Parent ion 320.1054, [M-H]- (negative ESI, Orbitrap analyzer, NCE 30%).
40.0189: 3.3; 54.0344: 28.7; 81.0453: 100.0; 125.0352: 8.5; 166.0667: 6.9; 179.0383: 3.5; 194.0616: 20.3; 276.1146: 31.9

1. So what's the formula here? C15H16FN3O4
2. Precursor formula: C15H15FN3O4-
3. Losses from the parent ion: CO2 (carbon dioxide) to 276.1146
4. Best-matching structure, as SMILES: COc1ccc(C(C)NC(=O)c2c(C(=O)O)cnn2C)cc1F
